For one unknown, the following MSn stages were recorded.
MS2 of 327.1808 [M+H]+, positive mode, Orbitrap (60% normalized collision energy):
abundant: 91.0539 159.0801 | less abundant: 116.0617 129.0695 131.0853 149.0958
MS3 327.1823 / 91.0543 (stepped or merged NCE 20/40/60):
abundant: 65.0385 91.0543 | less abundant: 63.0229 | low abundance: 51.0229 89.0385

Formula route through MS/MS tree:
C18H23N4O2+, minus C11H16N4O2 gives C7H7+
{"formula": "C18H22N4O2", "name": "5-[1-(5,6,7,8-tetrahydronaphthalene-2-carbonyl)piperidin-2-yl]-2,3-dihydro-1H-1,2,4-triazol-3-one", "smiles": "O=C(c1ccc2c(c1)CCCC2)N1CCCCC1c1nc(=O)[nH][nH]1"}
